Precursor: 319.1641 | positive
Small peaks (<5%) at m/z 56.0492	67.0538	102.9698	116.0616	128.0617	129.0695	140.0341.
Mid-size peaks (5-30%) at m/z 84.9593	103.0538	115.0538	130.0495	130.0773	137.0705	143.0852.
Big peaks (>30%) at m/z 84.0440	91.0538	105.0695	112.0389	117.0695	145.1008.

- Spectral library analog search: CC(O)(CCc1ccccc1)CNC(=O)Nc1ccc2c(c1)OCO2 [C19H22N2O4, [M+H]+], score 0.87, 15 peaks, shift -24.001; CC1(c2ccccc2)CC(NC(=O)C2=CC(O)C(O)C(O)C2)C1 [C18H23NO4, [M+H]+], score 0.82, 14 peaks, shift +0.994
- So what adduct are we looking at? [M+H]+
- Neutral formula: C17H22N2O4
- Major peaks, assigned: 145.1008 C11H13+, 117.0695 C9H9+, 91.0538 C7H7+
- SMILES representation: CC(O)(CCc1ccccc1)CNC(=O)CN1C(=O)CCC1=O
- Instrument: Orbitrap ID-X
- Collision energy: 60% (normalized)
